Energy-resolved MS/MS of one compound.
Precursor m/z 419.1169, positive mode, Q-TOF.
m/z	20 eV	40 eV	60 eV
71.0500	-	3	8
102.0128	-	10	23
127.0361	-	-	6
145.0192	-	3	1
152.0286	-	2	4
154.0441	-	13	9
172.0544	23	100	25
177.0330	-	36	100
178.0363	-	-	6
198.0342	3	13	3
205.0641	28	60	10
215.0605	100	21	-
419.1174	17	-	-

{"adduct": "[M+H]+", "fragments": "205.0641 C10H9F4+; 172.0544 C6H10N3OS+; 102.0128 C2H4N3S+", "formula": "C17H18F4N4O2S", "smiles": "CC(C)(NC(=O)Nc1nnc(C2CCCO2)s1)c1ccc(F)c(C(F)(F)F)c1"}
